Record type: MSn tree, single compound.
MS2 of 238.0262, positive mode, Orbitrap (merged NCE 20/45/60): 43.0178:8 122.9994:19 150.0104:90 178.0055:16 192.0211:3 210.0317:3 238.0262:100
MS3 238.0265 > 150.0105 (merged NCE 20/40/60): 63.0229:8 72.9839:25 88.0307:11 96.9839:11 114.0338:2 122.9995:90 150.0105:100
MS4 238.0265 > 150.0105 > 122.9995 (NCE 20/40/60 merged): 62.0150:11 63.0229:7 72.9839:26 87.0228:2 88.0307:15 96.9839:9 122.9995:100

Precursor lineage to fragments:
C11H9ClNO3+ -(C3H4O3)-> C8H5ClN+ -(CHN)-> C7H4Cl+
State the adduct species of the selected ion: [M+H]+. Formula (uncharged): C11H8ClNO3. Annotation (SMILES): O=C(O)c1nc(-c2ccc(Cl)cc2)oc1C.
